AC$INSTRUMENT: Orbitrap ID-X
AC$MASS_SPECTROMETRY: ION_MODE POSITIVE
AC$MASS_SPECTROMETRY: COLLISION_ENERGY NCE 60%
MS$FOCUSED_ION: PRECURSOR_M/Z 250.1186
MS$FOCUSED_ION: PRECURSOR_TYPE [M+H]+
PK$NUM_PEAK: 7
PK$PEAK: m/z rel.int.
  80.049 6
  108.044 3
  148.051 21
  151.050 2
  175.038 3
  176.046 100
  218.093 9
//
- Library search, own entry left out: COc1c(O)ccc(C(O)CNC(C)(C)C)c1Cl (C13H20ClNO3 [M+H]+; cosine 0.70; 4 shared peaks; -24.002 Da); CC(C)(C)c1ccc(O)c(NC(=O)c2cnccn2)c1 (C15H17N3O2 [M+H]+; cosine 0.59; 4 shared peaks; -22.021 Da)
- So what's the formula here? C12H15N3O3
- Molecular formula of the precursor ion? C12H16N3O3+
- Compound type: Organoheterocyclic compounds > Benzimidazoles > 2-benzimidazolylcarbamic acid esters
- Give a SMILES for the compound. CCCOc1ccc2nc(NC(=O)OC)[nH]c2c1
- Which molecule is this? Oxibendazole
